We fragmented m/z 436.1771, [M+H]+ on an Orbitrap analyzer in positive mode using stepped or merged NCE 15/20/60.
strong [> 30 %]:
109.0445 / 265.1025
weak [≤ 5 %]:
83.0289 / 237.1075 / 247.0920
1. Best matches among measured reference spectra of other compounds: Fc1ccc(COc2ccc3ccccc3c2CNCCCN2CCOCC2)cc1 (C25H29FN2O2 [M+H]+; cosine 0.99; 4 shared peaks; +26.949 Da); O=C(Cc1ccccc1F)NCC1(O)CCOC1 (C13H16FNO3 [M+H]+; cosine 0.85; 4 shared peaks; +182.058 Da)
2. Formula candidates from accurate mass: C18H31ClN3O5P (+1.9 ppm), C23H22FN5O3 (-1.9 ppm), C21H22ClN9 (+2.7 ppm); 84 CHNOPSFCl formulas within 5 ppm
3. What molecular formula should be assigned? C23H22FN5O3
4. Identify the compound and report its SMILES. Nc1nonc1C(=O)NCCNCc1c(OCc2ccccc2F)ccc2ccccc12
